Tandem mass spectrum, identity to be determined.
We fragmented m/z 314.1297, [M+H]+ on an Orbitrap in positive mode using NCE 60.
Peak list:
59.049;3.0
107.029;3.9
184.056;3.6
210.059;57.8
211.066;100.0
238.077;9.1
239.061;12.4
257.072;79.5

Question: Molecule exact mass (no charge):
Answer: 313.1227
Question: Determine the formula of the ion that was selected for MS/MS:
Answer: C17H17FN3O2+
Question: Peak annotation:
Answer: 239.061 C14H8FN2O+; 238.077 C14H9FN3+; 211.066 C13H8FN2+; 210.059 C13H7FN2+
Question: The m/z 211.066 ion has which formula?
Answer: C13H8FN2+
Question: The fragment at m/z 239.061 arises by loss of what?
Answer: C3H9NO
Question: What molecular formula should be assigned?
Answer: C17H16FN3O2
Question: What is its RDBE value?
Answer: 11
Question: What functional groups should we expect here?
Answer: amide, methoxy, benzene ring, pyridine, imidazole, aryl fluoride
Question: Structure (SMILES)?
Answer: COCCNC(=O)c1nc2ccccn2c1-c1ccc(F)cc1
